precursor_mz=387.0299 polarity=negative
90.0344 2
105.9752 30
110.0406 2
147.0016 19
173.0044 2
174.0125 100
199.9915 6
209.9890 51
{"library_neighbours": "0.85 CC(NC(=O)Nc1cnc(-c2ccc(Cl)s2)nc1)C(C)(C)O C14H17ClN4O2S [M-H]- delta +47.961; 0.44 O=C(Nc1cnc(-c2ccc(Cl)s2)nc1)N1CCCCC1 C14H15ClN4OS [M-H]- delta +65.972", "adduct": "[M-H]-", "candidate_formulas": "C15H12ClF3N4OS (-0.2 ppm), C10H17F4O7PS (+0.8 ppm), C18H14ClN2O4P (-2.0 ppm); 117 CHNOPSFCl formulas within 5 ppm", "formula": "C15H12ClF3N4OS", "groups": "urea, piperidine, pyrrolidine, thiophene, pyrimidine, trifluoromethyl, aryl chloride", "smiles": "O=C(Nc1cnc(-c2ccc(Cl)s2)nc1)N1CC2CC2(C(F)(F)F)C1", "instrument": "Orbitrap ID-X", "collision_energy": "NCE 60"}
